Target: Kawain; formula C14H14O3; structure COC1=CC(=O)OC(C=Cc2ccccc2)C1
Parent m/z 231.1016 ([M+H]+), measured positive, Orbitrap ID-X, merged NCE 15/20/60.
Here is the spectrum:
# less abundant (5-30%)
155.0858, 181.0653, 91.0541, 213.0917, 129.0700, 199.0759, 169.0650, 171.0809, 55.0179, 95.0490
# abundant (>30%)
115.0543, 152.0621, 185.0967, 153.0700, 128.0620
